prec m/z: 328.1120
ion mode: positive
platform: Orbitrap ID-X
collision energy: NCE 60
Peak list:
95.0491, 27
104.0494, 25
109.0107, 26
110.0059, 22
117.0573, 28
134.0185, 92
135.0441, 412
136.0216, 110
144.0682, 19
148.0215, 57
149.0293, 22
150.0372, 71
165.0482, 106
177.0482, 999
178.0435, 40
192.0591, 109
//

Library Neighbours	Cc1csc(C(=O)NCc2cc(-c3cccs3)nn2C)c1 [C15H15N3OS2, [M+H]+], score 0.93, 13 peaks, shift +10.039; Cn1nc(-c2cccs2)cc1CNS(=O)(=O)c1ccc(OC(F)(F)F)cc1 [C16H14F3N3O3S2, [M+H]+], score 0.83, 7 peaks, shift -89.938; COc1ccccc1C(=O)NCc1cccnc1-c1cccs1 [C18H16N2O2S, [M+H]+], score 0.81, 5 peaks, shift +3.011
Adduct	[M+H]+
Candidate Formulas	C9H19ClFN7OS (+0.9 ppm), C17H17N3O2S (+1.8 ppm), C8H17F4N3O6 (-1.9 ppm), C12H18ClN7S (+4.4 ppm); 26 CHNOPSFCl formulas within 5 ppm
Formula	C17H17N3O2S
Diagnostic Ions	135.0441 = methylenedioxybenzyl or methoxybenzoyl
Groups	amide; methoxy; benzene ring; thiophene; pyrazole
Smiles	COc1ccccc1C(=O)NCc1cc(-c2cccs2)nn1C
